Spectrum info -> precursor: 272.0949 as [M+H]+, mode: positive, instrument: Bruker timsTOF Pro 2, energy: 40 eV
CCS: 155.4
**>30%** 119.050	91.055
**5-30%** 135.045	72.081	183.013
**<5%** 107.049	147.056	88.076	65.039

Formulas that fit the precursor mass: C12H17NO4S (-0.8 ppm), C9H18FNO5S (-5.0 ppm), C8H16F2N3O3P (-7.8 ppm), C8H17NO9 (-10.0 ppm); 25 CHNOPSFCl formulas within 10 ppm. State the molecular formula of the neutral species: C12H17NO4S. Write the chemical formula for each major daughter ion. 119.050 C8H7O+; 91.055 C7H7+; 72.081 C4H10N+. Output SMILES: c12ccc(S(=O)(=O)N(CC)CCO)cc1CCO2. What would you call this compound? N-ethyl-N-(2-hydroxyethyl)-2,3-dihydro-1-benzofuran-5-sulfonamide.
